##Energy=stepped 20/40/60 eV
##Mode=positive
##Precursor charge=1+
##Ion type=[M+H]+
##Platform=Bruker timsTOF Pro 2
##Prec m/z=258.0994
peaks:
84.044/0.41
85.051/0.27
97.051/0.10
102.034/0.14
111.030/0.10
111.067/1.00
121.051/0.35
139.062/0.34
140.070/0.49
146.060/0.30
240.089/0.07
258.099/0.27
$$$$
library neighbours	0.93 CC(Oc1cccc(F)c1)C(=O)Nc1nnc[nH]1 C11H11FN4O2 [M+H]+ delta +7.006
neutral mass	257.0913
candidate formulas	C10H16N3O3P (-3.1 ppm), C12H11N5O2 (+3.3 ppm), C9H15ClF3N3 (+5.7 ppm), C9H15N5O2S (-9.8 ppm); 19 CHNOPSFCl formulas within 10 ppm
formula	C12H11N5O2
precursor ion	C12H12N5O2+
smiles	CC(Oc1ccc(C#N)cc1)C(=O)Nc1nnc[nH]1
name	2-(4-cyanophenoxy)-N-(4H-1,2,4-triazol-3-yl)propanamide
